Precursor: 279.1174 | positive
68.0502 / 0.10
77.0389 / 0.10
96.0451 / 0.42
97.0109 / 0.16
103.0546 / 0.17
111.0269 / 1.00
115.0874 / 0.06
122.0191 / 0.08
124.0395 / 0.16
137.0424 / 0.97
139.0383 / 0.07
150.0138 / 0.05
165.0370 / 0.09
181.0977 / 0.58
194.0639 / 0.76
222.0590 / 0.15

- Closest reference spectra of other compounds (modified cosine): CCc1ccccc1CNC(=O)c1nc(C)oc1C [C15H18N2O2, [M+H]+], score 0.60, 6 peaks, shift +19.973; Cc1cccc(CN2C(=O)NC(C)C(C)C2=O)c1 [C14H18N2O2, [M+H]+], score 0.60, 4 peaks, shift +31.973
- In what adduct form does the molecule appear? [M+H]+
- Neutral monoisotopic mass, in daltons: 278.1089
- Determine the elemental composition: C14H18N2O2S
- Substructure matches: amide; thiophene
- Resolved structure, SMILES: Cc1ccc(C2CC2C(=O)NCC(=O)NC2CC2)s1
- What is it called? N-cyclopropyl-2-{[2-(5-methylthiophen-2-yl)cyclopropyl]formamido}acetamide
- Instrument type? Bruker timsTOF Pro 2
- Energy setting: stepped 20/40/60 eV
- Collision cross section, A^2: 159.4
